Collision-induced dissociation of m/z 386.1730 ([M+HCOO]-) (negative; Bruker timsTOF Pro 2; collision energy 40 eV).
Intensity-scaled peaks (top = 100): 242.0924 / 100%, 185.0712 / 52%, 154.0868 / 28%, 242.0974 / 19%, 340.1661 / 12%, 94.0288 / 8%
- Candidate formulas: C19H23N3O3 (+2.5 ppm), C18H28ClNO3 (-2.9 ppm), C17H25F2N3S (+3.1 ppm), C17H20FN7 (-4.8 ppm), C14H21F2N7O (-8.1 ppm); 41 CHNOPSFCl formulas within 10 ppm
- Assigned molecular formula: C19H23N3O3
- Which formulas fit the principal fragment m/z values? 242.0924 C13H12N3O2-; 185.0712 C11H9N2O-; 154.0868 C8H12NO2-
- Candidate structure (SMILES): CC(C)(C)CC(=O)NCC(=O)Nc1cccc(Oc2ccncc2)c1
